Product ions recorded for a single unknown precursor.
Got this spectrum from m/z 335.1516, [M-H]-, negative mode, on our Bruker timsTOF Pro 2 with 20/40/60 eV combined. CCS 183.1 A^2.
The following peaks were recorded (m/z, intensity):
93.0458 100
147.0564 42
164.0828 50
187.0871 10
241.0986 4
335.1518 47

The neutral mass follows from [M-H]- as 335.1516 + 1.0073 = 336.1589 Da.
10 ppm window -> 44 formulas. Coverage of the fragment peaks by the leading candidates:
C19H20N4O2 +0.7 ppm, 100%
C12H20N10S -1.3 ppm, 100%
C9H18F2N10O2 +1.9 ppm, 100%
C16H21FN4O3 -2.7 ppm, 100%
C14H21ClN8 +3.3 ppm, 100%
Tie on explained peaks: C19H20N4O2 vs C12H20N10S. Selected C19H20N4O2 at +0.7 ppm, RDBE 12.
Candidate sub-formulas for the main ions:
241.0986 C14H13N2O2-, loss of C5H6N2
187.0871 C11H11N2O-, loss of C8H8N2O
164.0828 C8H10N3O-, loss of C11H9NO
147.0564 C8H7N2O-, loss of C11H12N2O
93.0458 C5H5N2-, loss of C14H14N2O2
So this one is 3-[2-(3-methyl-1H-indol-1-yl)acetamido]-N-(pyridin-4-yl)propanamide, C19H20N4O2, with SMILES Cc1cn(CC(=O)NCCC(=O)Nc2ccncc2)c2ccccc12.
